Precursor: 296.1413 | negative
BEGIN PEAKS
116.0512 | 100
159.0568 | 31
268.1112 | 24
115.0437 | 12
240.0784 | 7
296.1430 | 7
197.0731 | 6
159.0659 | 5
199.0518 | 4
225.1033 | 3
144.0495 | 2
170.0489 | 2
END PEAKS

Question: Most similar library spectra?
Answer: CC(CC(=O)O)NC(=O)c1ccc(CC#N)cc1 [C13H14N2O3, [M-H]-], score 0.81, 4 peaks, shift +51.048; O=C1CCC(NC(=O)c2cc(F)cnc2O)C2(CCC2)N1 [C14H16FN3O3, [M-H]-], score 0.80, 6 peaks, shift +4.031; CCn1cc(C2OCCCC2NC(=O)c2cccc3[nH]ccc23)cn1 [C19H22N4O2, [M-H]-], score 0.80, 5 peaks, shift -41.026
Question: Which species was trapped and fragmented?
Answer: [M-H]-
Question: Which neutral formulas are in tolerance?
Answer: C8H21FN7O2P (+2.5 ppm), C17H19N3O2 (+2.9 ppm), C14H23ClF3N (+4.9 ppm), C9H23N5O4S (+5.1 ppm), C12H20ClN7 (+5.7 ppm); 21 CHNOPSFCl formulas within 10 ppm
Question: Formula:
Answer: C17H19N3O2
Question: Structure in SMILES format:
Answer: O=C1CCC(NC(=O)c2ccc3cc[nH]c3c2)C2(CCC2)N1
Question: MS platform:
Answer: Bruker timsTOF Pro 2
Question: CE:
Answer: 40 eV
Question: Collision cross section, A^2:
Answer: 178.0
